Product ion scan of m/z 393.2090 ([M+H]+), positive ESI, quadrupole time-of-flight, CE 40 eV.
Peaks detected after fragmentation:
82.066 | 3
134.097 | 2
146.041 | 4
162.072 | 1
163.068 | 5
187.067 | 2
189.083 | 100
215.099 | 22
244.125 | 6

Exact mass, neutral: 392.2012. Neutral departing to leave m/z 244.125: C9H11NO. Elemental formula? C23H25FN4O. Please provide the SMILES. Cc1cccc(C)c1NC(=O)CN1CCN(c2ccc3ccc(F)cc3n2)CC1.
